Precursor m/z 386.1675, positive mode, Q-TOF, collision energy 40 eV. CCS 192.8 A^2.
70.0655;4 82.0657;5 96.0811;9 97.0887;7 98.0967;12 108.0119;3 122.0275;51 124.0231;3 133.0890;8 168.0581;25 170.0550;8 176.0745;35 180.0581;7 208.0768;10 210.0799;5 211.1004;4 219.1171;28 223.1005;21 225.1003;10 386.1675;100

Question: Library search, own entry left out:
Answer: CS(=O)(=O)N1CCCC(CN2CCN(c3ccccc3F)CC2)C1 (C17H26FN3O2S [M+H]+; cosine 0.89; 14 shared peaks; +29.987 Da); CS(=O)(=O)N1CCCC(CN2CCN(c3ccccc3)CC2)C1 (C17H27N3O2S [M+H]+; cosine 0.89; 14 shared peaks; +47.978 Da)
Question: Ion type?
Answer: [M+H]+
Question: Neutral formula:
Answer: C18H28ClN3O2S
Question: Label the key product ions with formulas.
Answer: 223.1005 C12H16ClN2+, 180.0581 C10H11ClN+, 176.0745 C7H14NO2S+, 168.0581 C9H11ClN+, 133.0890 C9H11N+, 122.0275 C3H8NO2S+, 98.0967 C6H12N+, 96.0811 C6H10N+
Question: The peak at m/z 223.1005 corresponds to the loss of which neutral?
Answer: C6H13NO2S
Question: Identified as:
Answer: 1-(5-chloro-2-methylphenyl)-4-[(1-methanesulfonylpiperidin-3-yl)methyl]piperazine
Question: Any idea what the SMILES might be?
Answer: C1CN(CC2CCCN(S(C)(=O)=O)C2)CCN1c1cc(Cl)ccc1C
